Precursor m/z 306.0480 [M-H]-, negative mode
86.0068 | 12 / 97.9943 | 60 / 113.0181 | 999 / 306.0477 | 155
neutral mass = 307.0546
candidate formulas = C14H14ClN3OS (+2.2 ppm), C7H16F2N3O4PS (-4.7 ppm), C8H15F2NO7S (+5.0 ppm), C9H14ClF4N3S (+6.4 ppm), C9H6FN9O3 (-8.1 ppm); 67 CHNOPSFCl formulas within 10 ppm
formula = C14H14ClN3OS
precursor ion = C14H13ClN3OS-
fragments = 113.0181 C4H5N2S-; 97.9943 C3H2N2S-
smiles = Cc1cnc(NC(=O)NC2CCc3cc(Cl)ccc32)s1
instrument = Bruker timsTOF Pro 2
collision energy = 20/40/60 eV combined
ccs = 176.5
